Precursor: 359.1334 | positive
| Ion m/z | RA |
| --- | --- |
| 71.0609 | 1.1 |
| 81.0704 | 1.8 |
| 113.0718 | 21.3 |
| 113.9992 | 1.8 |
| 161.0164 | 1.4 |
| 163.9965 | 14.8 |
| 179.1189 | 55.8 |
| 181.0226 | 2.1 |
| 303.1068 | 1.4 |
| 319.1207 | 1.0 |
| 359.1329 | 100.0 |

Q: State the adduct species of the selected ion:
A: [M+H]+
Q: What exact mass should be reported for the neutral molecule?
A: 358.1253
Q: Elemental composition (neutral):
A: C15H17F3N4O3
Q: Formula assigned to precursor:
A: C15H18F3N4O3+
Q: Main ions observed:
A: 163.9965 C5HF3NO2+; 113.0718 C5H9N2O+
Q: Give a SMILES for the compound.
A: CCc1nnc(CC2CCC(NC(=O)c3ncoc3C(F)(F)F)C2)o1
Q: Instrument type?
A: Bruker timsTOF Pro 2
Q: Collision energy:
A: 20/40/60 eV combined
Q: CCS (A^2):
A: 175.2
